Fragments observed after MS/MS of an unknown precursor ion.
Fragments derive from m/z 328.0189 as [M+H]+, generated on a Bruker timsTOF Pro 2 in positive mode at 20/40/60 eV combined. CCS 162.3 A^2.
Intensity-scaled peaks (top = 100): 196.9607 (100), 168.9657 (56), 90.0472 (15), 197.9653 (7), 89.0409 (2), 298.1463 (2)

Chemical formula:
C13H14BrNO4
Connectivity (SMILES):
c1cc(Br)c(C)c(C(=O)N2CCOC(C(=O)O)C2)c1
